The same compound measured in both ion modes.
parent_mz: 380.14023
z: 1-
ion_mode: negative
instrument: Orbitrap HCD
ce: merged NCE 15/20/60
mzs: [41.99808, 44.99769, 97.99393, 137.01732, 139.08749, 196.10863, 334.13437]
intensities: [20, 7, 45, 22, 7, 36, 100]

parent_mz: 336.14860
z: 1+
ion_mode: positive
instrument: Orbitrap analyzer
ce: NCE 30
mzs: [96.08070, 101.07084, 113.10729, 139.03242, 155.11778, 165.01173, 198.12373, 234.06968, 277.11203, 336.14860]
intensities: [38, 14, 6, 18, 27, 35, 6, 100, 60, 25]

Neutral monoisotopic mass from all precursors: 335.1420 from 380.14023 as [M+HCOO]-, 335.1413 from 336.14860 as [M+H]+.
1. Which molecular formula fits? C15H21N5O2S
2. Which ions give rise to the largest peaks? from the [M+HCOO]- precursor, 334.13437 C15H20N5O2S-; 196.10863 C9H14N3O2-; 139.08749 C7H11N2O-; 137.01732 C6H5N2S-; 41.99808 CNO-
3. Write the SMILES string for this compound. CNC(=O)CN1CCC(NC(=O)c2sc3nccn3c2C)CC1
4. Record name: 3-methyl-N-{1-[(methylcarbamoyl)methyl]piperidin-4-yl}imidazo[2,1-b][1,3]thiazole-2-carboxamide
